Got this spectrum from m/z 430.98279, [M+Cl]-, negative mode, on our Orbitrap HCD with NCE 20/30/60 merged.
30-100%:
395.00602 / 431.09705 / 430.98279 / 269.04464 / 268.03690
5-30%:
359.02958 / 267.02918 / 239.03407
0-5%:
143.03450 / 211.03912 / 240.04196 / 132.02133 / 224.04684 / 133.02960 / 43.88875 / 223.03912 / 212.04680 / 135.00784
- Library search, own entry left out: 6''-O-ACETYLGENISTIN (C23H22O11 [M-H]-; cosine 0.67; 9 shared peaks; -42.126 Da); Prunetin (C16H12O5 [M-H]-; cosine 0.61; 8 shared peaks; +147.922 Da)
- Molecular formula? C12H19Cl3O8
- What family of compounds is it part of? Organic oxygen compounds > Organooxygen compounds > Carbohydrates and carbohydrate conjugates
- Compound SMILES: OCC1OC(OC2(CCl)OC(CCl)C(O)C2O)C(O)C(O)C1Cl
- Chemical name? Trichlorogalactosucrose
